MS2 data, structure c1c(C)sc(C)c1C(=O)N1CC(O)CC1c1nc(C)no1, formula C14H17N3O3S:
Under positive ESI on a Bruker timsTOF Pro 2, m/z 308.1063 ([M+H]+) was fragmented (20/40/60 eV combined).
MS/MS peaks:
over 30%: [139.0221]
5 to 30%: [111.0269 141.0190]
up to 5%: [67.0546 77.0388 78.0460]
